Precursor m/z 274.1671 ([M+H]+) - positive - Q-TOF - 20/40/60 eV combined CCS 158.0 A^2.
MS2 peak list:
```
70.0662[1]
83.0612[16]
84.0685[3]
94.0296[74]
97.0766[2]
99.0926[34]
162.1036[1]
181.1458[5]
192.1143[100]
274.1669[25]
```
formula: C14H19N5O
groups: amide, tertiary amine, piperazine, imidazole
smiles: CN1CCN(C(=O)c2cc[nH]c2)CC1c1nccn1C
